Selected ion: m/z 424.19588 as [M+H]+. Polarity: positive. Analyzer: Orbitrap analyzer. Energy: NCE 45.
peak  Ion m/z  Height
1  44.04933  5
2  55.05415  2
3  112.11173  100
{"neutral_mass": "423.1882", "formula": "C20H24F3N5O2", "fragments": "112.11173 C7H14N+; 44.04933 C2H6N+", "smiles": "CC1CCCCN1CC(=O)Nc1ccc(F)c(NC(=O)c2cnn(C)c2C(F)F)c1"}
